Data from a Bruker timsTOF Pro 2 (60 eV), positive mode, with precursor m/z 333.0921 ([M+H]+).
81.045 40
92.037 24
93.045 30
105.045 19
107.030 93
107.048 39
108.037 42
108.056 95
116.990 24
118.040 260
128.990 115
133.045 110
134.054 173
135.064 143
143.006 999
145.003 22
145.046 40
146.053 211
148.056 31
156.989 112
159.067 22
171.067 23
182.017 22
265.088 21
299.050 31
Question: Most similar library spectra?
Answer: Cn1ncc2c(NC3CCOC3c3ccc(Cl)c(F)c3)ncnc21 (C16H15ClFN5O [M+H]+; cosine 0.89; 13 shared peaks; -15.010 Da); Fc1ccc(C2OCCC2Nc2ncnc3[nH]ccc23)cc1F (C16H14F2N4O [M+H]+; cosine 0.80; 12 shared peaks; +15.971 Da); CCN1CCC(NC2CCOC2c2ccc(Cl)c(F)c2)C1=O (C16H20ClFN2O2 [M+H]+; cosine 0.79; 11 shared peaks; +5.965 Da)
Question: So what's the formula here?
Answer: C16H14ClFN4O
Question: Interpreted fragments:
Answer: 146.053 C10H7F+; 143.006 C7H5ClF+; 134.054 C9H7F+; 128.990 C6H3ClF+; 118.040 C6H4N3+
Question: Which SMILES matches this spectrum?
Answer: Fc1cc(C2OCCC2Nc2ncnc3[nH]ccc23)ccc1Cl
